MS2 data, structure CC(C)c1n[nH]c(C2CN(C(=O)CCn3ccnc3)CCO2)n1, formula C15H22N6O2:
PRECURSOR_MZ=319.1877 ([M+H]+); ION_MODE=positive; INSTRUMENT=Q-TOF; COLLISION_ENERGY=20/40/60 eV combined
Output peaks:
+++ [> 30 %]: [319.188 [C15H23N6O2+], 251.151 [C12H19N4O2+]]
++ [5–30 %]: [301.178 [C15H21N6O+], 233.141 [C12H17N4O+], 197.141 [C9H17N4O+], 180.114 [C9H14N3O+], 164.082 [C8H10N3O+], 154.099 [C7H12N3O+], 126.103 [C6H12N3+]]
+ [≤ 5 %]: [223.120 [C10H15N4O2+], 140.071 [C7H10NO2+], 138.103 [C7H12N3+], 125.096]
